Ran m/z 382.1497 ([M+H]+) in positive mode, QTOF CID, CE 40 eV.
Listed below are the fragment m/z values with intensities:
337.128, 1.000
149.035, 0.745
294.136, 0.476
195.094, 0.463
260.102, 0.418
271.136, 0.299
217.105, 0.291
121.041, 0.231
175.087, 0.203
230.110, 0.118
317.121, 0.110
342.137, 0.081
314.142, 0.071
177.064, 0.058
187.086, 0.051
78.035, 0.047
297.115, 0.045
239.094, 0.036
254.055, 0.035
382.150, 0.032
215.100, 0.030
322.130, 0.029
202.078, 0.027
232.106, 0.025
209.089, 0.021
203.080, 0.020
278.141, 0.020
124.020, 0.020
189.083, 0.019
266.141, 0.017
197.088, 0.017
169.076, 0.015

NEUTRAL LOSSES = CH3NO (formamide (or NH3 + CO)) to 337.128
FORMULA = C17H18F3N5O2
SMILES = Cn1cc(C(F)(F)F)nc1C1CCCN(C(=O)c2ccc(C(N)=O)nc2)C1
